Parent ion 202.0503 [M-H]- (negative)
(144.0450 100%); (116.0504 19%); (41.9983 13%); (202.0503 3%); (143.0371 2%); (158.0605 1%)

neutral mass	203.0582
formula	C11H9NO3
name	2-methoxyquinoline-4-carboxylic acid
smiles	n1c(OC)cc(C(=O)O)c2ccccc12
instrument	Orbitrap ID-X, MSn scans merged into one pseudo-MS2
collision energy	stepped or merged NCE 15/20/40/60
